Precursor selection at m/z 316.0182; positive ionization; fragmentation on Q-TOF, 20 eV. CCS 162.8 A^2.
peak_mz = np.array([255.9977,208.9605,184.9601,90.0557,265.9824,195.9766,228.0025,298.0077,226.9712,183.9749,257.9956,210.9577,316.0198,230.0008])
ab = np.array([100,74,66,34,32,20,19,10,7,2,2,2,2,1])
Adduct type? [M+H]+. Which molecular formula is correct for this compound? C12H14BrNO4. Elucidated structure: COCC(=O)NC(CC(=O)O)c1cccc(Br)c1.
